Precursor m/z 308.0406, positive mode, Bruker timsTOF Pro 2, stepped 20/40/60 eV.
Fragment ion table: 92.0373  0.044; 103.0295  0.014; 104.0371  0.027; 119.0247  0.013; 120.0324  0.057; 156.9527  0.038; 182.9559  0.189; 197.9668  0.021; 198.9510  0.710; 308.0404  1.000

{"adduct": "[M+H]+", "formula": "C13H14BrN3O", "smiles": "CC1CCCC1c1nc(-c2cncc(Br)c2)no1"}
